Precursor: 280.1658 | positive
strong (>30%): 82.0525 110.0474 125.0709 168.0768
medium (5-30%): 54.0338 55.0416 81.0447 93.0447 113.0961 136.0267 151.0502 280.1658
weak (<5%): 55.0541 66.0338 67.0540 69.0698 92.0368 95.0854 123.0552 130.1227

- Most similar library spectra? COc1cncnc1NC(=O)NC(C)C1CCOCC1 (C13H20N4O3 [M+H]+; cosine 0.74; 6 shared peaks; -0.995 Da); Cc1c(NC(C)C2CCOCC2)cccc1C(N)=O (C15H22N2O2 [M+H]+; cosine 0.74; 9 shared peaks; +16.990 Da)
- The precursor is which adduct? [M+H]+
- Formula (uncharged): C14H21N3O3
- Calculated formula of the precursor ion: C14H22N3O3+
- Inferred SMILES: CCC1(NC(=O)Nc2cccnc2OC)CCOCC1
- Instrument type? Orbitrap ID-X, MSn scans merged into one pseudo-MS2
- Energy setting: merged NCE 15/20/40/60
